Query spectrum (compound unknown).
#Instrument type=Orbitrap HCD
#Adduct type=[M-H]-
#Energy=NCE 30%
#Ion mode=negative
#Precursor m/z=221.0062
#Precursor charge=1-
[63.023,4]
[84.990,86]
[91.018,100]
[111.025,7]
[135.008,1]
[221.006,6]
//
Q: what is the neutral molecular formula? C8H5F3O4
Which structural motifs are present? carboxylic acid, phenol, benzene ring, trifluoromethyl
Can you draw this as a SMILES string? O=C(O)c1cc(O)cc(OC(F)(F)F)c1
Exam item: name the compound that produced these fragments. 3-hydroxy-5-(trifluoromethoxy)benzoic acid
